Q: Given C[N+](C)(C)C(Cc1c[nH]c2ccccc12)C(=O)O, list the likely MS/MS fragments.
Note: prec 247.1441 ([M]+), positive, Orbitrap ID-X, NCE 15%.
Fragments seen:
188.0708  100 <C11H10NO2+>
60.0808  64 <C3H10N+>
247.1445  8 <C14H19N2O2+>
146.0602  6
